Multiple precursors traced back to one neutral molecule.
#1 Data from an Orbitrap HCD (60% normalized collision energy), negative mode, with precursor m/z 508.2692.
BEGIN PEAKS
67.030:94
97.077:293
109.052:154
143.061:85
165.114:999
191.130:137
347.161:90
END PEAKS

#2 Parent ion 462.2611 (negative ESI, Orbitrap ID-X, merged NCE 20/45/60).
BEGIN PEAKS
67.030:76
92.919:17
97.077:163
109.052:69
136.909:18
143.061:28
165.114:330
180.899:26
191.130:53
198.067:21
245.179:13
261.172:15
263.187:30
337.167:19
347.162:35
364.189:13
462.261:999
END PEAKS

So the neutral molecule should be 463.2710 from 508.2692 as [M+HCOO]-; 463.2684 from 462.2611 as [M-H]-.
- Top-ranked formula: C25H33N7O2
- Peak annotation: from the [M+HCOO]- precursor, 347.161 C19H19N6O-; 191.130 C10H15N4-; 165.114 C8H13N4-; 143.061 C9H7N2-; 67.030 C3H3N2-
- What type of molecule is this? Imidazoles
- Give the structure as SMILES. CCCCNc1ncc(C(=O)NCc2ccc(-n3ccnc3)cc2)c(NC2CCC(O)CC2)n1
